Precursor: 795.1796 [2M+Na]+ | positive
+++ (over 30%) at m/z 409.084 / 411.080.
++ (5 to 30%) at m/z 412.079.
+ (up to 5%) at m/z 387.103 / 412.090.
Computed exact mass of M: 386.0946
What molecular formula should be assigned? C19H16ClFN4O2
Top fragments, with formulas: 409.084 C19H16ClFN4NaO2+
Instrument: Bruker timsTOF Pro 2
Energy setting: 40 eV
CCS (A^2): 271.5
